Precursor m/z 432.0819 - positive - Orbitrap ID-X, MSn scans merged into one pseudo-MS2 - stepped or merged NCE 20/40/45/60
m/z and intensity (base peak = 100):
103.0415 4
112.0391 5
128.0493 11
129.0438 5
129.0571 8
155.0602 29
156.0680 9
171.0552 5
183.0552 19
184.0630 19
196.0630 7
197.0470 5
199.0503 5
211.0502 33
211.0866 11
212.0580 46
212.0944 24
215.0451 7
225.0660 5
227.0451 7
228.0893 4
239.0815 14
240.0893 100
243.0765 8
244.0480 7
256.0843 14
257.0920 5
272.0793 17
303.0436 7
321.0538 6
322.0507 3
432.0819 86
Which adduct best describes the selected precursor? [M+H]+. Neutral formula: C20H15F2N3O4S. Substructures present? lactam; aniline nitrogen; sulfonamide; benzene ring; pyridine; aryl fluoride. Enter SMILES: S(=O)(=O)(Nc1cc(F)ccc1F)c1ccc2c(c1)C(=O)N(CC)c1ncccc1O2.
